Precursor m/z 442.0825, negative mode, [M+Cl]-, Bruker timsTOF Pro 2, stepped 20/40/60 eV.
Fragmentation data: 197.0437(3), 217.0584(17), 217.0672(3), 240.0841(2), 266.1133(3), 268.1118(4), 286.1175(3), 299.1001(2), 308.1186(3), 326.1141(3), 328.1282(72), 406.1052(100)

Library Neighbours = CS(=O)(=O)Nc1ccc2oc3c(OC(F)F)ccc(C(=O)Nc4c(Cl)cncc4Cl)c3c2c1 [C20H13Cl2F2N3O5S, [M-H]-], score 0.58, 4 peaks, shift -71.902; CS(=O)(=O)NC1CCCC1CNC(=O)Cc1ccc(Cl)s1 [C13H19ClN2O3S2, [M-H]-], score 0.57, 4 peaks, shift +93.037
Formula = C16H20F3N3O4S
Name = N-[4-acetamido-2-(trifluoromethyl)phenyl]-1-methanesulfonylpiperidine-3-carboxamide
Smiles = c1cc(NC(C)=O)cc(C(F)(F)F)c1NC(=O)C1CCCN(S(C)(=O)=O)C1
